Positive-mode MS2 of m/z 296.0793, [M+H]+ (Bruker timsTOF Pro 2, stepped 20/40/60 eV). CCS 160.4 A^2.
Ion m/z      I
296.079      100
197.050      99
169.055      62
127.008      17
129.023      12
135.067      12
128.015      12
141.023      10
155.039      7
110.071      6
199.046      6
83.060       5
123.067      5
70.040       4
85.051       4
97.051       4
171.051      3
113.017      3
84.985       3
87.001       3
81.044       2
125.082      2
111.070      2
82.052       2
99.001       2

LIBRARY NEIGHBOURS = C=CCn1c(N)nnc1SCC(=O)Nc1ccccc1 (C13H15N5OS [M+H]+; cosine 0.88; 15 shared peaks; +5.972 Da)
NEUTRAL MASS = 295.0715
FORMULA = C9H12F3N5OS
PRECURSOR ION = C9H13F3N5OS+
FRAGMENTS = 197.050 C7H9N4OS+; 169.055 C6H9N4S+; 141.023 C4H5N4S+; 129.023 C3H5N4S+; 127.008 C3H3N4S+
SMILES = C=CCn1c(N)nnc1SCC(=O)NCC(F)(F)F
